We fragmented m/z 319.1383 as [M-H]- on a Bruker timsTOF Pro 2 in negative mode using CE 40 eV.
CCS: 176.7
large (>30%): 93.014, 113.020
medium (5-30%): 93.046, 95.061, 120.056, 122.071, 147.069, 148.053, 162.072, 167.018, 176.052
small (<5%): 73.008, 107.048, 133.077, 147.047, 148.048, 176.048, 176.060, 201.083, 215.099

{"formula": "C16H18F2N4O", "name": "1-[1-(2,5-difluorophenyl)propyl]-3-[(2-methylpyrimidin-4-yl)methyl]urea", "smiles": "CCC(NC(=O)NCc1ccnc(C)n1)c1cc(F)ccc1F"}
